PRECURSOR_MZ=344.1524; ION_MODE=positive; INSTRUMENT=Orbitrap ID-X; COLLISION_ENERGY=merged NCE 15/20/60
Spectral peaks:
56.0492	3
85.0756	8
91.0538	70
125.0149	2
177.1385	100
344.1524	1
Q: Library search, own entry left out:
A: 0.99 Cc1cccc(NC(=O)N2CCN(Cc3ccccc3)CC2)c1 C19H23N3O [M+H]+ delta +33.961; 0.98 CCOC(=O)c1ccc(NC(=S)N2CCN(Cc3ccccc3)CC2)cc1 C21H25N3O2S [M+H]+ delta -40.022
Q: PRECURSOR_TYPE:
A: [M+H]+
Q: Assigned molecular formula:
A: C19H22ClN3O
Q: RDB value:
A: 10
Q: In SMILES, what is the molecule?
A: O=C(NCc1ccc(Cl)cc1)N1CCN(Cc2ccccc2)CC1
Q: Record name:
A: 4-benzyl-N-(4-chlorobenzyl)-1-piperazinecarboxamide
